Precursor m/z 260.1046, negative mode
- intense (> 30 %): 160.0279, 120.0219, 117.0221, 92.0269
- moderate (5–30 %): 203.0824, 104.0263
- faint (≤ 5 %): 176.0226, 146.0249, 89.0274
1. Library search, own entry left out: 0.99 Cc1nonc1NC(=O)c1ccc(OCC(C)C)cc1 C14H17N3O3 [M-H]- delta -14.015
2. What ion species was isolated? [M-H]-
3. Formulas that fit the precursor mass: C13H15N3O3 (+2.0 ppm), C11H20NO4P (-4.3 ppm), C13H18ClF2N (+8.8 ppm); 15 CHNOPSFCl formulas within 10 ppm
4. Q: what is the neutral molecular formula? C13H15N3O3
5. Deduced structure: CCCOc1ccc(C(=O)Nc2nonc2C)cc1
6. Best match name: N-(4-methyl-1,2,5-oxadiazol-3-yl)-4-propoxybenzamide
7. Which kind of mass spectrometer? Bruker timsTOF Pro 2
8. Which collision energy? 40 eV
9. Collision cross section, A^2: 166.2
